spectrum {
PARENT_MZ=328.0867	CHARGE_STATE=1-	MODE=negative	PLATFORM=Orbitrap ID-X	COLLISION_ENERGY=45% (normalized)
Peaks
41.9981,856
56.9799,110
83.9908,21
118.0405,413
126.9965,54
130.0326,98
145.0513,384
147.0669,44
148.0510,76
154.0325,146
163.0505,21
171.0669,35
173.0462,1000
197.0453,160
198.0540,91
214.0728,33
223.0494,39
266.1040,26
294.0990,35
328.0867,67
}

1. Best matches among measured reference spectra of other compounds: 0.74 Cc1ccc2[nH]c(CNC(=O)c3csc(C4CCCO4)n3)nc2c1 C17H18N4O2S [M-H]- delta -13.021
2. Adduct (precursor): [M-H]-
3. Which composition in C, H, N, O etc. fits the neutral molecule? C15H15N5O2S
4. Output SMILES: C(=O)(NCc1nc2ncccc2[nH]1)c1csc(C2CCCO2)n1
